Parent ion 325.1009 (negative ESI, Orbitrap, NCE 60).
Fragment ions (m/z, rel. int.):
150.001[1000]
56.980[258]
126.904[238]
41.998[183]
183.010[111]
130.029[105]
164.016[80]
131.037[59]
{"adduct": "[M-H]-", "neutral_mass": "326.1089", "diagnostic_ions": "41.998 = cyanate", "formula": "C18H18N2O2S", "groups": "amide; benzene ring; pyridine; thiophene", "name": "2-{4-OXO-4H,5H-THIENO[3,2-C]PYRIDIN-5-YL}-N-[3-(PROPAN-2-YL)PHENYL]ACETAMIDE", "smiles": "CC(C)c1cccc(NC(=O)Cn2ccc3sccc3c2=O)c1"}
